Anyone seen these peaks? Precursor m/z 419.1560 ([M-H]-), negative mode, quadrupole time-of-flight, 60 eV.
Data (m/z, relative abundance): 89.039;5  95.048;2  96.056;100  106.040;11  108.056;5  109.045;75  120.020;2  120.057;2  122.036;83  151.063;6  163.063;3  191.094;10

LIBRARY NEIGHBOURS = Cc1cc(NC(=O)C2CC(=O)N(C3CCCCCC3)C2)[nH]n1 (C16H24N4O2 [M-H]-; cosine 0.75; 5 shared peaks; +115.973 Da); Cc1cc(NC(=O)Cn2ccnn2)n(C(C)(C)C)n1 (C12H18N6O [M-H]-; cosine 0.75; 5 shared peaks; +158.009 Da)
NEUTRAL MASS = 420.1631
CANDIDATE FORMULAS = C20H25FN4O3S (+0.3 ppm), C16H24N10S2 (+1.4 ppm), C16H34Cl2N2O4S (+3.9 ppm), C23H27F2O3P (-7.9 ppm), C19H33ClN2O2S2 (-9.3 ppm); 178 CHNOPSFCl formulas within 10 ppm
FORMULA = C20H25FN4O3S
FRAGMENTS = 191.094 C9H11N4O-, 122.036 C5H4N3O-, 109.045 C7H6F-, 108.056 C5H6N3-, 106.040 C5H4N3-, 96.056 C4H6N3-, 89.039 C7H5-
RDBE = 10
GROUPS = amide; sulfone; tertiary amine; benzene ring; pyrazole; aryl fluoride
SMILES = C(C(=O)Nc1cc(C)nn1C1CCS(=O)(=O)C1)N(Cc1cccc(F)c1)C1CC1
